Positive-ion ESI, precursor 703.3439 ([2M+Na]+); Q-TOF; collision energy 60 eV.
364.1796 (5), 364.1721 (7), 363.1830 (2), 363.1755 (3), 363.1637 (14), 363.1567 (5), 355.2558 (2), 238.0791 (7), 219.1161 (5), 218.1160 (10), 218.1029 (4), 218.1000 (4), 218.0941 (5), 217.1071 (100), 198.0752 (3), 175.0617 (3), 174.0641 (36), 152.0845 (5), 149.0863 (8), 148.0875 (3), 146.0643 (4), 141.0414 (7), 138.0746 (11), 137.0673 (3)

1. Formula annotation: C16H20N8O
2. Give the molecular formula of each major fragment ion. 363.1637 C16H20N8NaO+, 218.1029 C10H12N5O+, 217.1071 C9H14N4NaO+, 174.0641 C7H9N3NaO+
3. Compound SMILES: CC(NC(=O)NCCCn1cccn1)c1nnnn1-c1ccccc1
